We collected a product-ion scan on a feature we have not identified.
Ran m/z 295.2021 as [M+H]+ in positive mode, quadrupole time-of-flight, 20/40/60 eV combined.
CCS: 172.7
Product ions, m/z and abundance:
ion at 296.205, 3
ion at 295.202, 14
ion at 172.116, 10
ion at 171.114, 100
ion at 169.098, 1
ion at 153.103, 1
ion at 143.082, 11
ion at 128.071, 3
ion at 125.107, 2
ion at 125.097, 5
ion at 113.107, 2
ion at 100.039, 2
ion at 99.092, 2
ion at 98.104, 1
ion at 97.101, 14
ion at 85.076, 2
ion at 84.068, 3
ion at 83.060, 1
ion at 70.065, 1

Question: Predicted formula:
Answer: C16H26N2O3
Question: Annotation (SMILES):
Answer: O=C1OCCC1N1CCN(C(=O)CC2CCCCC2)CC1
Question: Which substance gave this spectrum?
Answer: 3-[4-(2-cyclohexylacetyl)piperazin-1-yl]oxolan-2-one
